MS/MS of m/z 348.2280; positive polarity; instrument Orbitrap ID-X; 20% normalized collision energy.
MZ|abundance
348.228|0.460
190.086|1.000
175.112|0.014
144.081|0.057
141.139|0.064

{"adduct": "[M+H]+", "neutral_mass": "347.2209", "candidate_formulas": "C17H31F2N3S (+0.1 ppm), C19H29N3O3 (-0.5 ppm), C13H30N7O2P (+2.5 ppm), C16H30FN3O4 (-3.8 ppm); 10 CHNOPSFCl formulas within 5 ppm", "formula": "C19H29N3O3", "groups": "amide, alcohol, tertiary amine, aniline nitrogen, benzene ring, piperazine, morpholine", "smiles": "CC(C)(O)CN1CCN(C(=O)c2ccccc2N2CCOCC2)CC1"}
